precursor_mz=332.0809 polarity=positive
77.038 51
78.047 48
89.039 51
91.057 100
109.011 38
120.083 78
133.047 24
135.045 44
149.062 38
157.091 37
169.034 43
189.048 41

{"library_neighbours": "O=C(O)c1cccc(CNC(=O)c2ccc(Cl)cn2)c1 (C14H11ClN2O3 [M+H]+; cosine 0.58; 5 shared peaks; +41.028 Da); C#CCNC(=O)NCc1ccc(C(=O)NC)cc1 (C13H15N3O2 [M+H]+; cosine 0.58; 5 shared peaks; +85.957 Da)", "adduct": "[M+H]+", "neutral_mass": "331.0726", "formula": "C13H17NO7S", "precursor_ion": "C13H18NO7S+", "groups": "carboxylic acid; ester; alcohol; methoxy; sulfonamide; benzene ring", "smiles": "COC(=O)c1cccc(S(=O)(=O)NCC(C)(O)C(=O)O)c1C", "instrument": "Bruker timsTOF Pro 2", "collision_energy": "60 eV", "ccs": "181.8"}
